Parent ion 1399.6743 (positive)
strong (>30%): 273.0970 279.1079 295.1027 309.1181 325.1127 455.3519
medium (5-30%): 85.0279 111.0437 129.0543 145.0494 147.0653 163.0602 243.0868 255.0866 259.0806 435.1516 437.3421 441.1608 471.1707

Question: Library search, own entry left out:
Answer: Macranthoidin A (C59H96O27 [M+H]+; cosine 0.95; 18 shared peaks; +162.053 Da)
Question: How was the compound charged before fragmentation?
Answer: [M+H]+
Question: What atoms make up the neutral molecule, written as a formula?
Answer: C65H106O32
Question: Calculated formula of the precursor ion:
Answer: C65H107O32+
Question: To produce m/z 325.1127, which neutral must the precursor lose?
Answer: C53H86O22
Question: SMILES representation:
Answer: C1(OC2OCC(O)C(O)C2OC2OC(C)C(O)C(OC3OC(CO)C(OC4OC(CO)C(O)C(O)C4O)C(O)C3O)C2O)CCC2(C)C(CCC3(C)C2CC=C2C4CC(C)(C)CCC4(C(=O)OC4OC(COC5OC(CO)C(O)C(O)C5O)C(O)C(O)C4O)CCC23C)C1(C)CO
Question: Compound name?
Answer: Macranthoidin B
Question: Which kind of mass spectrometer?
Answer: Orbitrap ID-X
Question: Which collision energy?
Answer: NCE 15%
